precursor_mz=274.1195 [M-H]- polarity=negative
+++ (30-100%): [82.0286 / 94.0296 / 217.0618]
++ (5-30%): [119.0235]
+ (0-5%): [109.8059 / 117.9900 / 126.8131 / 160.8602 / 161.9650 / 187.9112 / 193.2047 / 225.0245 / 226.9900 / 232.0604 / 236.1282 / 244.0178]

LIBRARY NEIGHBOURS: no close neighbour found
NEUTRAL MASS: 275.1270
FORMULA: C14H17N3O3
GROUPS: amide, pyridine
SMILES: C(C)(C)(NC(=O)c1cncc(O)c1)c1c(C)noc1C
INSTRUMENT: Bruker timsTOF Pro 2
COLLISION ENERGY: 40 eV
CCS: 182.9
